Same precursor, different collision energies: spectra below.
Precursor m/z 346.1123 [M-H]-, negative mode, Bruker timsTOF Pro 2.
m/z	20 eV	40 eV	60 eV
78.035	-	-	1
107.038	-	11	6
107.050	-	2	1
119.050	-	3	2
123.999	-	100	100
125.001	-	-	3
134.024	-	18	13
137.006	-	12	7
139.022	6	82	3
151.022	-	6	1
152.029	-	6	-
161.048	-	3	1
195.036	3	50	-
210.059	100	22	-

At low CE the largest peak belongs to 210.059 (C10H12NO2S-); by high CE, 123.999 (C6H4OS-) is largest.
Formula	C18H21NO4S
Smiles	COc1ccc(SC(C)C(=O)NCc2ccc(O)c(OC)c2)cc1
Name	N-[(4-hydroxy-3-methoxyphenyl)methyl]-2-[(4-methoxyphenyl)sulfanyl]propanamide
